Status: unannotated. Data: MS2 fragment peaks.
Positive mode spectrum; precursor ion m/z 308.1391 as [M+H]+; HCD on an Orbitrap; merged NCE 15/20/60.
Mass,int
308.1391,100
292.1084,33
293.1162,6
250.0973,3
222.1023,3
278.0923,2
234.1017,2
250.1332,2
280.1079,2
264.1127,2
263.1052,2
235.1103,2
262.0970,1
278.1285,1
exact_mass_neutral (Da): 307.1321. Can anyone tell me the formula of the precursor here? C18H18N3O2+. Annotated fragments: 293.1162 C17H15N3O2+, 292.1084 C17H14N3O2+, 250.0973 C15H12N3O+. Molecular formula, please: C18H17N3O2. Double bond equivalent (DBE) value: 12. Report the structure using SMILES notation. CC1CCCc2c1nc(N)c(C#N)c2-c1ccc2c(c1)OCO2.
